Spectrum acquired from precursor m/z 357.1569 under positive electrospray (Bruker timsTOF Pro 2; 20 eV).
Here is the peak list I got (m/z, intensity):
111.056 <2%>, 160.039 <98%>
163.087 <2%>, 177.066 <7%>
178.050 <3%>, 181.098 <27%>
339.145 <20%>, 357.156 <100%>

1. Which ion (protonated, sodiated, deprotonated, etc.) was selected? [M+H]+
2. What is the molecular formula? C18H20N4O4
3. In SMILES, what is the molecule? CCn1cc(OC2COCC2NC(=O)c2cccc3oc(C)nc23)cn1
4. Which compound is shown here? N-[(3S,4S)-4-[(1-ethyl-1H-pyrazol-4-yl)oxy]oxolan-3-yl]-2-methyl-1,3-benzoxazole-4-carboxamide
